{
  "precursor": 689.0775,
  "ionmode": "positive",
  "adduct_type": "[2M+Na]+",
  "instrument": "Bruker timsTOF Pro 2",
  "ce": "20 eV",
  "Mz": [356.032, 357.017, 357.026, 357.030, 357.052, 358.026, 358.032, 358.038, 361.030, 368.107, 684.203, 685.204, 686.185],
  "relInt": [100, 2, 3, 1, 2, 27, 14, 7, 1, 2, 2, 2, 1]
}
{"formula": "C13H16ClNO5S"}
